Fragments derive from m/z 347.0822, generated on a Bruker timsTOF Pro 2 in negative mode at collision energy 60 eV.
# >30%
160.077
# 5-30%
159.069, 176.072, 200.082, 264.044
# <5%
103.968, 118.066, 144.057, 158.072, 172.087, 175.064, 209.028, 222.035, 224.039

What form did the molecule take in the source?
[M-H]-
Monoisotopic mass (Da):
348.0892
Provide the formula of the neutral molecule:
C15H16N4O4S
What's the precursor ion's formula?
C15H15N4O4S-
For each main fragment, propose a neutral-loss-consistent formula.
264.044 C11H10N3O3S-; 224.039 C10H10NO3S-; 160.077 C10H10NO-
m/z 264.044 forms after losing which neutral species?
C4H5NO
Translate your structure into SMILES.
O=C1CCCc2cc(S(=O)(=O)Nc3nnc(C4CC4)o3)ccc2N1
